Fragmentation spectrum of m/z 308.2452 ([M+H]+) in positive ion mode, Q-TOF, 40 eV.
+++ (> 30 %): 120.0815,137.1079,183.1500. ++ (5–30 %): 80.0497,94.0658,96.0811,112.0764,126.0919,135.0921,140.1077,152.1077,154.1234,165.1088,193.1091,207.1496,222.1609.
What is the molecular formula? C16H29N5O. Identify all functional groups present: amide, tertiary amine, piperidine. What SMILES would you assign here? CCCNC(=O)C1CCN(Cc2cn(C(C)(C)C)nn2)CC1.
